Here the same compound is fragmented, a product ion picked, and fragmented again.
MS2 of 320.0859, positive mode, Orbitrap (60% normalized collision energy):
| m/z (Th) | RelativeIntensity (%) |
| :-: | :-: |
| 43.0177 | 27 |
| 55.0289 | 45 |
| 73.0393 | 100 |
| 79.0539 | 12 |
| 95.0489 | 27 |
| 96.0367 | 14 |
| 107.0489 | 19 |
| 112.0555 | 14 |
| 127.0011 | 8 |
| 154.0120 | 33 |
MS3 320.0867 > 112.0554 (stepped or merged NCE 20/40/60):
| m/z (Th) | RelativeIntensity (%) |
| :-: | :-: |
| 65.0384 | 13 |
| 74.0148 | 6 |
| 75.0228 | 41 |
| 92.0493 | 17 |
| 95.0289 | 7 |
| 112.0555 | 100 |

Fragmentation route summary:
C15H15FN3O2S+ -(C9H8N2O2S)-> C6H7FN+
- Precursor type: [M+H]+
- Formula: C15H14FN3O2S
- What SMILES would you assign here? O=C(COc1ccccc1)NNC(=S)Nc1ccc(F)cc1
